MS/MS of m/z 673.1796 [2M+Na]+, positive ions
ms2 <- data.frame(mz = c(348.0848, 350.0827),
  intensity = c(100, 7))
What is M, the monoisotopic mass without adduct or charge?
325.0948
Proposed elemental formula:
C16H17F2NO2S
Instrument:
Bruker timsTOF Pro 2
Collision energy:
stepped 20/40/60 eV
CCS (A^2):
231.3
